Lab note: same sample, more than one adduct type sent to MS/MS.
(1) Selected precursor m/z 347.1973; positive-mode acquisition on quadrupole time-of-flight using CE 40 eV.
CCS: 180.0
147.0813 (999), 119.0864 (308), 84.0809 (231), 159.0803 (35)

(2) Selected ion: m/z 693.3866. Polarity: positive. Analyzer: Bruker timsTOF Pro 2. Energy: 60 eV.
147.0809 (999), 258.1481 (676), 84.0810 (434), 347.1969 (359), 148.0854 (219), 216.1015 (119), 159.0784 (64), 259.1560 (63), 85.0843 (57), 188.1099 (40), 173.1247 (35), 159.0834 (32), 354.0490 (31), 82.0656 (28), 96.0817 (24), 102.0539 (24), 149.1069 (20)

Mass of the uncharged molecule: 346.1900 from 347.1973 as [M+H]+, 346.1897 from 693.3866 as [2M+H]+.
{"formula": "C19H26N2O4", "fragments": "from the [M+H]+ precursor, 159.0803 C11H11O+, 147.0813 C10H11O+, 119.0864 C9H11+, 84.0809 C5H10N+", "smiles": "Cc1cc2c(cc1C)C(C(=O)N1CCC(N(C)CC(=O)O)CC1)CO2"}
